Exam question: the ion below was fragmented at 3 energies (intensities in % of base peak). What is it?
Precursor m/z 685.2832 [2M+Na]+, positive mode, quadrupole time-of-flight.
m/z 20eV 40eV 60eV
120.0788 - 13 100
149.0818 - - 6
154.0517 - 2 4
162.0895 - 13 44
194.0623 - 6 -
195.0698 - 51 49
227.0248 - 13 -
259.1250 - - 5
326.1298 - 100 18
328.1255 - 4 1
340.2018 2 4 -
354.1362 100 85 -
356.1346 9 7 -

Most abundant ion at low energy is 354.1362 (C16H21N5NaOS+); at high energy it is 120.0788 (C6H11NNa+).
FRAGMENTS	354.1362 C16H21N5NaOS+; 162.0895 C8H13NNaO+; 120.0788 C6H11NNa+
FORMULA	C16H21N5OS
SMILES	Cc1cccc(-n2nnnc2SCC(=O)N2CCCCCC2)c1
NAME	1-(azepan-1-yl)-2-{[1-(3-methylphenyl)-1H-1,2,3,4-tetrazol-5-yl]sulfanyl}ethan-1-one
